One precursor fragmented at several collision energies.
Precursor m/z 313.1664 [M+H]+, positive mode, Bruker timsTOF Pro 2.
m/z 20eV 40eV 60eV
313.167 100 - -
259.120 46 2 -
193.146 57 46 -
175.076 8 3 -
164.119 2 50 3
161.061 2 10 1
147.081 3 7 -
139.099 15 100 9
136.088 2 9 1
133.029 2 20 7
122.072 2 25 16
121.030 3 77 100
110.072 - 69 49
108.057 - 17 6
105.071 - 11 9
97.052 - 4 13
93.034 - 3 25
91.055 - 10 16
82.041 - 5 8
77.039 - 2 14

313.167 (C17H21N4O2+) dominates at low energy and 121.030 (C7H5O2+) at high energy.
1. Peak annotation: 259.120 C13H15N4O2+, 139.099 C6H11N4+, 133.029 C8H5O2+, 122.072 C6H8N3+, 121.030 C7H5O2+, 110.072 C5H8N3+, 108.057 C5H6N3+, 105.071 C8H9+
2. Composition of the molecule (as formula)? C17H20N4O2
3. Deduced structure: n1ncn(C2CC2)c1CNC(=O)c1ccccc1OCC1CC1
